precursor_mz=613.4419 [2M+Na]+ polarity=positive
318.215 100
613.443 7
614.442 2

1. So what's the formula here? C16H29N3O2
2. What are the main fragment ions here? 318.215 C16H29N3NaO2+
3. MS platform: Bruker timsTOF Pro 2
4. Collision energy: 20 eV
5. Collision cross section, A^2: 250.3
